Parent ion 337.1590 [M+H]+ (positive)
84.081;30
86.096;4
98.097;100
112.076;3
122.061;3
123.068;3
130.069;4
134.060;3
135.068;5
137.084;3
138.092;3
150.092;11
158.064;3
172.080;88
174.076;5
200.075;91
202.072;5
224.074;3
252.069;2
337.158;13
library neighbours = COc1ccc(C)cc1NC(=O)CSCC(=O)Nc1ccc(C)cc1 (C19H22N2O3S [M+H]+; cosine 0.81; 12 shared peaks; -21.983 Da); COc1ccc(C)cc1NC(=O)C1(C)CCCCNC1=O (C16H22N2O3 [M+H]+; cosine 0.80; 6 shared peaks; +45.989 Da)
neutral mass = 336.1508
formula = C17H24N2O3S
fragments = 200.075 C9H14NO2S+; 172.080 C8H14NOS+; 150.092 C9H12NO+; 98.097 C6H12N+; 84.081 C5H10N+
smiles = COc1ccc(C)cc1NC(=O)CSCC(=O)N1CCCCC1
instrument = Bruker timsTOF Pro 2
collision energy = 20/40/60 eV combined
ccs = 185.7
